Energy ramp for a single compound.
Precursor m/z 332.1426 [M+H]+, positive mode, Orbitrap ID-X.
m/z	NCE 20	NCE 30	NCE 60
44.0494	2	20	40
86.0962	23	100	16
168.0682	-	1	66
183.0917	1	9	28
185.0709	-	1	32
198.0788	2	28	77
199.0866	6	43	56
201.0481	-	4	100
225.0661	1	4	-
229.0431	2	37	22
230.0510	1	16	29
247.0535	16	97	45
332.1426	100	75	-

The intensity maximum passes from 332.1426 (C17H22N3O2S+) at low energy to 201.0481 (C11H9N2S+) at high energy.
Major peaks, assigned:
247.0535 C12H11N2O2S+; 230.0510 C12H10N2OS+; 229.0431 C12H9N2OS+; 201.0481 C11H9N2S+; 183.0917 C12H11N2+; 168.0682 C11H8N2+; 86.0962 C5H12N+; 44.0494 C2H6N+
Formula:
C17H21N3O2S
Name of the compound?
2-BUTYL-4-(4-METHYLPHENYL)-3,4-DIHYDRO-2H-PYRIDO[2,3-E][1,2,4]THIADIAZINE 1,1-DIOXIDE
Please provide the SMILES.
CCCCN1CN(c2ccc(C)cc2)c2ncccc2S1(=O)=O
